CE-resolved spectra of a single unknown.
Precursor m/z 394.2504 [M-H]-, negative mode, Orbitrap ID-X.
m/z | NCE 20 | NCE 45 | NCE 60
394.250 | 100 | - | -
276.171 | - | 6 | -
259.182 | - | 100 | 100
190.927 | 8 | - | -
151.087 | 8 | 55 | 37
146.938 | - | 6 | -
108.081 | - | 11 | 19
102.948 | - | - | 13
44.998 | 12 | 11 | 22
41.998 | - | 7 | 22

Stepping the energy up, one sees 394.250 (C24H32N3O2-) lose its lead to 259.182 (C16H23N2O-).
Fragments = 259.182 C16H23N2O-, 151.087 C8H11N2O-, 108.081 C7H10N-, 41.998 CNO-
Formula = C24H33N3O2
Smiles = CCc1ccc(CNC(=O)CC2CCN(C(=O)c3[nH]c(C)c(C)c3C)CC2)cc1
